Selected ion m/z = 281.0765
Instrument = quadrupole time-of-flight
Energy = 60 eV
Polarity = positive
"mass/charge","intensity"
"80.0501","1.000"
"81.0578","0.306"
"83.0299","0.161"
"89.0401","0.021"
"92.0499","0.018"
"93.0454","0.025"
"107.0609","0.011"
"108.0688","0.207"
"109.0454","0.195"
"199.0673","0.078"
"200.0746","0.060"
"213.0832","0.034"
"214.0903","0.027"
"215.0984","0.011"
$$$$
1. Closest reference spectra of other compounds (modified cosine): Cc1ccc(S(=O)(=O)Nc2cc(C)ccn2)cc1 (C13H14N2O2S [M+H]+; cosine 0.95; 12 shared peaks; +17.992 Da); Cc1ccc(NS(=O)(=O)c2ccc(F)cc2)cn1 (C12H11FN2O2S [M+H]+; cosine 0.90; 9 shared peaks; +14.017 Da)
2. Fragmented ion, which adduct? [M+H]+
3. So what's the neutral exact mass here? 280.0682
4. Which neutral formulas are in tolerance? C8H16F4N2S2 (+0.4 ppm), C13H13FN2O2S (+3.7 ppm), C8H14ClFN6S (+6.8 ppm), C8H11F3N6S (-9.2 ppm); 44 CHNOPSFCl formulas within 10 ppm
5. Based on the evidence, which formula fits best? C13H13FN2O2S
6. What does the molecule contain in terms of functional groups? sulfonamide, benzene ring, pyridine, aryl fluoride
7. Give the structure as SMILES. c1(NS(=O)(=O)c2ccc(F)c(C)c2)cc(C)ccn1
